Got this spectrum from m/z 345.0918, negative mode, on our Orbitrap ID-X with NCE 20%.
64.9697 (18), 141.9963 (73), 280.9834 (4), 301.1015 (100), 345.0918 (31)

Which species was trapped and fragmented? [M-H]-
Which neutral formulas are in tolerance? C17H18N2O4S (+1.0 ppm), C10H15F5N6S (-2.4 ppm), C12H19ClN6O2S (+3.5 ppm); 48 CHNOPSFCl formulas within 5 ppm
Molecular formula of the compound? C17H18N2O4S
In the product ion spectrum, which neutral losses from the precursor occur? CO2 (carbon dioxide) to 301.1015
Annotated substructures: carboxylic acid, sulfonamide, benzene ring, pyridine, pyrrolidine
Structure, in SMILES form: c1(C(=O)O)cncc(S(=O)(=O)N2CCC(Cc3ccccc3)C2)c1
